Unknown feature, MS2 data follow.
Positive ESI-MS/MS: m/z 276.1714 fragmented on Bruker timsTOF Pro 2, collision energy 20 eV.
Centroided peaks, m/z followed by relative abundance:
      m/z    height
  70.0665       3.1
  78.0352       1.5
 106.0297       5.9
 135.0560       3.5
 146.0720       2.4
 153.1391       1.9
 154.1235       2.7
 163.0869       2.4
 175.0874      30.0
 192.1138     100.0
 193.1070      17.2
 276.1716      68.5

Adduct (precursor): [M+H]+
Neutral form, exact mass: 275.1634
Formula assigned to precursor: C15H22N3O2+
Which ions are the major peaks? 192.1138 C10H14N3O+, 175.0874 C10H11N2O+, 106.0297 C6H4NO+
Formula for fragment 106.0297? C6H4NO+
If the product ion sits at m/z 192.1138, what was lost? C5H8O
Which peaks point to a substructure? 70.0665 = pyrrolinium (proline/pyrrolidine immonium)
Which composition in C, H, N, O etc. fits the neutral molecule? C15H21N3O2
In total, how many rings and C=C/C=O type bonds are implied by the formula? 7
Which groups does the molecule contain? amide, pyridine, pyrrolidine
Structure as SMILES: CCCCC(=O)NC1CCN(C(=O)c2ccccn2)C1
